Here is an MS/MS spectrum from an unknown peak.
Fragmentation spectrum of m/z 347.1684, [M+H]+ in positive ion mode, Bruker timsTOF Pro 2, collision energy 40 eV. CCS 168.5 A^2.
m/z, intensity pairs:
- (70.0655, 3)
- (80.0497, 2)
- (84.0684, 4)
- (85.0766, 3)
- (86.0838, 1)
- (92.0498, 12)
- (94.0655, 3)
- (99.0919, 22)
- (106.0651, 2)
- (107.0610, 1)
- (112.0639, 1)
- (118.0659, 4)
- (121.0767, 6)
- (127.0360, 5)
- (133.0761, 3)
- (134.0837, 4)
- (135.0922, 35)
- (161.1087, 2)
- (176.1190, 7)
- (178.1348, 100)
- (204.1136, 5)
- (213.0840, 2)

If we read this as [M+H]+, the neutral should be 347.1684 - 1.0073 = 346.1611 Da.
10 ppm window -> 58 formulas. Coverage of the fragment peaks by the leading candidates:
C13H18N10O2 -0.9 ppm, 100%
C15H21F3N4O2 -1.6 ppm, 100%
C18H20F2N4O +1.8 ppm, 100%
C11H17F3N10 +6.2 ppm, 100%
No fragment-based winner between C18H20F2N4O and C13H18N10O2; C18H20F2N4O is assigned (+1.8 ppm, RDBE 10).
Annotated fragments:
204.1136 C11H14N3O+, loss of C7H7F2N
135.0922 C8H11N2+, loss of C10H10F2N2O
134.0837 C8H10N2+, loss of C10H11F2N2O
127.0360 C7H5F2+, loss of C11H16N4O
99.0919 C5H11N2+, loss of C13H10F2N2O
92.0498 C6H6N+, loss of C12H15F2N3O
84.0684 C4H8N2+, loss of C14H13F2N2O
These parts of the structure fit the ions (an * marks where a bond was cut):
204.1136 *C(=O)N1CCN(Cc2ccccn2)CC1
127.0360 *Cc1cc(F)ccc1F
99.0919 *CN1CCN(*)CC1
92.0498 *Cc1ccccn1
Final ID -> O=C(NCc1cc(F)ccc1F)N1CCN(Cc2ccccn2)CC1 | C18H20F2N4O
